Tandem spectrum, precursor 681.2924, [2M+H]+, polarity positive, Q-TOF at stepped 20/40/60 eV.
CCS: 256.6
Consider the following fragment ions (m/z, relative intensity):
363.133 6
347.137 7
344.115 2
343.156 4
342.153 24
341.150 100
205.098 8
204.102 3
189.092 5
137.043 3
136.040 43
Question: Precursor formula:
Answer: C38H41N4O8+
Question: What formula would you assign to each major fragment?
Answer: 341.150 C19H21N2O4+, 205.098 C11H13N2O2+, 204.102 C12H14NO2+, 189.092 C12H13O2+, 136.040 C7H6NO2+
Question: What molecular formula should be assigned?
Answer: C19H20N2O4
Question: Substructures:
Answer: amide; benzene ring; pyridine; pyrrolidine
Question: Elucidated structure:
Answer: Cn1cc(C(=O)N2CCCC2c2cccc3c2OCCO3)ccc1=O
